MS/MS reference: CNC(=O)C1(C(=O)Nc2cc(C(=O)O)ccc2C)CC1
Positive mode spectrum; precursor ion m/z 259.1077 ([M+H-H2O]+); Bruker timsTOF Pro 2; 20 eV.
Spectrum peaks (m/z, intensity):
<5%	184.077 210.055 241.099
5-30%	126.056 202.087
>30%	160.040 228.066 259.108
CCS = 158.7
